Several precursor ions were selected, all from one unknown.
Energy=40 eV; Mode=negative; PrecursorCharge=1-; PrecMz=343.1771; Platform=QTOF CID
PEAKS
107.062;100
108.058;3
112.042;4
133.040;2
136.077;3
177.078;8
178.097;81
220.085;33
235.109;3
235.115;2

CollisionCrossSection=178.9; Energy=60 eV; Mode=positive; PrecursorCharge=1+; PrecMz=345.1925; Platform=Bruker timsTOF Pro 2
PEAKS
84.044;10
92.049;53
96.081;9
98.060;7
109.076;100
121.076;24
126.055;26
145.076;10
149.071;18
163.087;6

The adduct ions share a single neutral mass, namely 344.1844 from 343.1771 as [M-H]-; 344.1852 from 345.1925 as [M+H]+.
formula	C18H24N4O3
fragments	from the [M+H]+ precursor, 149.071 C8H9N2O+, 126.055 C6H8NO2+, 121.076 C7H9N2+, 109.076 C6H9N2+, 92.049 C6H6N+
smiles	Cc1ccnc(NC(=O)CN(C)C(=O)C2CC(=O)N(CC3CC3)C2)c1
